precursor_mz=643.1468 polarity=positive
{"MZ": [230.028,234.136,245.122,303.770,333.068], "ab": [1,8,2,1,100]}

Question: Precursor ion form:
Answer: [2M+Na]+
Question: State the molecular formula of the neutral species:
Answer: C14H15FN2O3S
Question: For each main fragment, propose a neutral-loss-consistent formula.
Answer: 333.068 C14H15FN2NaO3S+
Question: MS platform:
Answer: Bruker timsTOF Pro 2
Question: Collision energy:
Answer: 20/40/60 eV combined
Question: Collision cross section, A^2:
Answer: 213.0
